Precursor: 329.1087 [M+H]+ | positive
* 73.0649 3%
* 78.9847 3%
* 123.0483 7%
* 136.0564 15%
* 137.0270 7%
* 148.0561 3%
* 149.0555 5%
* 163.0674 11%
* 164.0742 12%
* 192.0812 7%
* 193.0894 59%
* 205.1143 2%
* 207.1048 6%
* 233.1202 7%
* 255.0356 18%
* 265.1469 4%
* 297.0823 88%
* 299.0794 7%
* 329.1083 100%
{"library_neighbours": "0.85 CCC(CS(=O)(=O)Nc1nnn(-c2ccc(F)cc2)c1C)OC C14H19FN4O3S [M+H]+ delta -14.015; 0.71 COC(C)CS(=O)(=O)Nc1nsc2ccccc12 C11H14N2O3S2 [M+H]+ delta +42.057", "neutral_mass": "328.1005", "formula": "C13H17FN4O3S", "neutral_losses": "CH4O (methanol) to 297.0823", "smiles": "COC(C)CS(=O)(=O)Nc1nnn(-c2ccc(F)cc2)c1C", "instrument": "Bruker timsTOF Pro 2", "collision_energy": "20 eV", "ccs": "171.9"}
